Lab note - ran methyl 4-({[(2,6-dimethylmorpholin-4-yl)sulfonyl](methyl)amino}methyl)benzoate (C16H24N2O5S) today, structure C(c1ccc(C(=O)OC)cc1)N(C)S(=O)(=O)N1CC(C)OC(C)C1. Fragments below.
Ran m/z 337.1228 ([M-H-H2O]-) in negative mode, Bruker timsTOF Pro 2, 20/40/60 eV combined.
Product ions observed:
(63.9625, 2.5) (O2S-)|(78.9730, 6.8) (HNO2S-)|(78.9858, 4.3) (CH3O2S-)|(91.9808, 2.2) (CH2NO2S-)|(93.9969, 26.5) (CH4NO2S-)|(131.0497, 6.6) (C9H7O-)|(133.0663, 6.3) (C9H9O-)|(159.0451, 6.8) (C10H7O2-)|(162.0466, 5.0) (C5H10N2O2S-)|(177.0702, 100.0) (C6H13N2O2S-)|(259.1453, 18.9)|(337.1228, 52.6) (C16H21N2O4S-)
